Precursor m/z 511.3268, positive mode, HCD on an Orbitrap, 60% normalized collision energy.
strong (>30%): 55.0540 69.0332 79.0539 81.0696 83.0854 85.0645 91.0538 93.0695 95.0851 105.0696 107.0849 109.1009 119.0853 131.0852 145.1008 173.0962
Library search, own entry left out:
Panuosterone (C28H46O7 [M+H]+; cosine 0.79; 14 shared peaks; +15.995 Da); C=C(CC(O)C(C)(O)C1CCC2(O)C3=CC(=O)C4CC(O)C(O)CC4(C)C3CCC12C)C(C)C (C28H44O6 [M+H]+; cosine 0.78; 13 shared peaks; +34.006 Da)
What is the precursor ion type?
[M+H]+
What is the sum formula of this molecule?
C28H46O8
Major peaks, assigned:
145.1008 C11H13+, 81.0696 C6H9+, 55.0540 C4H7+
Chemical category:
Bile acids, alcohols and derivatives
Which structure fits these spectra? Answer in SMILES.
CC(CC(O)C(C)(O)C1CCC2(O)C3=CC(=O)C4CC(O)C(O)CC4(C)C3CCC12C)C(C)(O)CO
Biological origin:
Chenopodium quinoa
